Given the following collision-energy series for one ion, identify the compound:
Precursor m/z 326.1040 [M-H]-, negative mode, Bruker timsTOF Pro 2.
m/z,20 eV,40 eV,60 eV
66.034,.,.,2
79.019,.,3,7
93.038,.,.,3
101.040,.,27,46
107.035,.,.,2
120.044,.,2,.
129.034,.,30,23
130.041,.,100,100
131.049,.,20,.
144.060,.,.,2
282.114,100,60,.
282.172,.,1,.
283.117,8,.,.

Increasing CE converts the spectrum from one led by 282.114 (C17H16NO3-) to one led by 130.041 (C9H6O-).
Q: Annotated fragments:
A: 282.114 C17H16NO3-, 131.049 C9H7O-, 130.041 C9H6O-, 129.034 C9H5O-, 101.040 C8H5-
Q: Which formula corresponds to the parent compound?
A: C18H17NO5
Q: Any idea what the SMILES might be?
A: C(=O)(O)c1cc2cc(CN3CCOC(c4ccco4)C3)ccc2o1
